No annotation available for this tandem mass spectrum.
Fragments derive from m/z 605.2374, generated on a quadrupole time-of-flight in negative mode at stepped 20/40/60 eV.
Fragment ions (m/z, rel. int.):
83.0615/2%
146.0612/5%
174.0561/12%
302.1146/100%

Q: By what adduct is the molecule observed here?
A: [2M-H]-
Q: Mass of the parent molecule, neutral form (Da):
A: 303.1219
Q: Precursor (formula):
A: C30H33N6O8-
Q: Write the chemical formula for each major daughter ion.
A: 302.1146 C15H16N3O4-, 174.0561 C10H8NO2-, 146.0612 C9H8NO-
Q: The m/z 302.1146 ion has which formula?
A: C15H16N3O4-
Q: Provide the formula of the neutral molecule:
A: C15H17N3O4
Q: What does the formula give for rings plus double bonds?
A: 9
Q: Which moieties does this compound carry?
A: carboxylic acid, amide, benzene ring
Q: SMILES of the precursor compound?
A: CC(C)c1noc(CCC(=O)Nc2cccc(C(=O)O)c2)n1
Q: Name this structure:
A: 3-{3-[3-(propan-2-yl)-1,2,4-oxadiazol-5-yl]propanamido}benzoic acid
